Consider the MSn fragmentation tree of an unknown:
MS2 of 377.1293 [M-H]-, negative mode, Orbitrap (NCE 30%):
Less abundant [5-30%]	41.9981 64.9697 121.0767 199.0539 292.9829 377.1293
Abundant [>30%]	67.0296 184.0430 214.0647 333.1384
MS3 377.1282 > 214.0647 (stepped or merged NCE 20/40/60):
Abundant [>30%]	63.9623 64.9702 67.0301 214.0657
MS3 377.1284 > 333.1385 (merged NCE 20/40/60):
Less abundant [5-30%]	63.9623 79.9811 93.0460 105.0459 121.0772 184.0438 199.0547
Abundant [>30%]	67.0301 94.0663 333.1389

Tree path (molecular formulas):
C17H21N4O4S- -(C9H9NO2)-> C8H12N3O2S-
C17H21N4O4S- -(CO2)-> C16H21N4O2S-
Formula: C17H22N4O4S
Smiles: CN(C)c1cccc(S(=O)(=O)N2CCCC(n3cc(C(=O)O)cn3)C2)c1
